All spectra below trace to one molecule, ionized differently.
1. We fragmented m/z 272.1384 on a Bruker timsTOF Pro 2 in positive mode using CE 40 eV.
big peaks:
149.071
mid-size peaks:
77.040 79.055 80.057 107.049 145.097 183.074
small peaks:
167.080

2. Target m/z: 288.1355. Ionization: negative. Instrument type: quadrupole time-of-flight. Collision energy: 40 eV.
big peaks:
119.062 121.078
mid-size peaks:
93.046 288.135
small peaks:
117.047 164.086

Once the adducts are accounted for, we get 289.1417 from 272.1384 as [M+H-H2O]+; 289.1428 from 288.1355 as [M-H]-.
Assigned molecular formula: C15H19N3O3. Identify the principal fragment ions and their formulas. from the [M-H]- precursor, 121.078 C7H9N2-; 119.062 C7H7N2-; 93.046 C5H5N2-. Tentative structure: O=C(NC1CC(C(=O)O)C2CC12)c1cc2n(n1)CCCC2.
